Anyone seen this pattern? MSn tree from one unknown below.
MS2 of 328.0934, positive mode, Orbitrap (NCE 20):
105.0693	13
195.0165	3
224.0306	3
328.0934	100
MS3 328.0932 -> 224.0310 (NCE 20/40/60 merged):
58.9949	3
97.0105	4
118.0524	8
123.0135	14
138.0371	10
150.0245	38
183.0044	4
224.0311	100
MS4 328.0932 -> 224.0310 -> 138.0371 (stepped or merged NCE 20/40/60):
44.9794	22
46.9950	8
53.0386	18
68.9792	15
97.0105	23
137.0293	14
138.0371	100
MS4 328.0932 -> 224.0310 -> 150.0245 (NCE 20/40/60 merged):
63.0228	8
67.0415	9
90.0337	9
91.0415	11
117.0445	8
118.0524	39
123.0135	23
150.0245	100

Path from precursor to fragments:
C17H18N3S2+ -(C8H8)-> C9H10N3S2+
Question: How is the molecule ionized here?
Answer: [M+H]+
Question: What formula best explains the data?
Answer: C17H17N3S2
Question: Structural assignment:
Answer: c1(C)nc(C)c(-c2ccc(SCc3ccccc3C)nn2)s1
